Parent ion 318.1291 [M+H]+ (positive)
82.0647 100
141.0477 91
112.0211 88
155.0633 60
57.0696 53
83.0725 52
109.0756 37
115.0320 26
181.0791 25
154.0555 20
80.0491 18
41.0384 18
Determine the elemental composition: C13H23N3O2S2. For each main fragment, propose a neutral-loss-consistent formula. 141.0477 C6H9N2S+, 112.0211 C5H6NS+, 82.0647 C5H8N+. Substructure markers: 57.0696 = butyl cation. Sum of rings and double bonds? 4. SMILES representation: CCCCS(=O)(=O)N1CCC(c2nnc(CC)s2)CC1. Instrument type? Orbitrap ID-X. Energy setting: 60% (normalized).
